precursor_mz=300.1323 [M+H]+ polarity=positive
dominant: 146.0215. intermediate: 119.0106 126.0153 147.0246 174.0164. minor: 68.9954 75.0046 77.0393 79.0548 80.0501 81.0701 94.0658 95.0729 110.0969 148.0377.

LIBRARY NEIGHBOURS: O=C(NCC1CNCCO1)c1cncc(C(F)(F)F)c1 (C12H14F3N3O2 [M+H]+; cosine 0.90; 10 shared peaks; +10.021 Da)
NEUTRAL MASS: 299.1245
FORMULA: C14H16F3N3O
PRECURSOR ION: C14H17F3N3O+
FRAGMENTS: 174.0164 C7H3F3NO+; 146.0215 C6H3F3N+; 126.0153 C6H2F2N+; 110.0969 C7H12N+; 95.0729 C6H9N+
GROUPS: amide; secondary amine; pyridine; piperidine; trifluoromethyl
SMILES: O=C(NC1CC12CCNCC2)c1cnccc1C(F)(F)F
INSTRUMENT: Bruker timsTOF Pro 2
COLLISION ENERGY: 60 eV
CCS: 163.0
